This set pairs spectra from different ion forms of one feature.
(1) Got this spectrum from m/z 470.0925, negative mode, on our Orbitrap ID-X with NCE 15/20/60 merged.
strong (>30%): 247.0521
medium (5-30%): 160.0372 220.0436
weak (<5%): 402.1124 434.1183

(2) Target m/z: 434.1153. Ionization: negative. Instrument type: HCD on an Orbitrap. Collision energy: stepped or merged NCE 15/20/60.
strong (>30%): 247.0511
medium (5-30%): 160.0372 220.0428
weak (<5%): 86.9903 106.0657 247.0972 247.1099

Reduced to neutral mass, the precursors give 435.1231 from 470.0925 as [M+Cl]-, 435.1226 from 434.1153 as [M-H]-.
Molecular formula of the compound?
C21H20F3N3O2S
What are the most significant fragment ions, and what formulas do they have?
from the [M-H]- precursor, 220.0428 C11H10NO2S-
Can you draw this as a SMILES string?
CCN1C(=O)C(CC(=O)Nc2cccc(C)c2)SC1=Nc1cccc(C(F)(F)F)c1
